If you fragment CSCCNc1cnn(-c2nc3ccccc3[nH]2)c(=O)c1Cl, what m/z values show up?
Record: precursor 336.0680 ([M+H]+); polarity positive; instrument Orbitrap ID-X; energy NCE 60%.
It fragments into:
75.0263 ; intensité 100.0 C3H7S+
46.9951 ; intensité 22.0 CH3S+
160.0506 ; intensité 5.3
262.0493 ; intensité 3.8 C11H9ClN5O+
44.9794 ; intensité 3.3 CHS+
133.0636 ; intensité 3.2
134.0714 ; intensité 2.9
58.9950 ; intensité 2.3 C2H3S+
41.0387 ; intensité 2.2
226.0727 ; intensité 2.1 C11H8N5O+
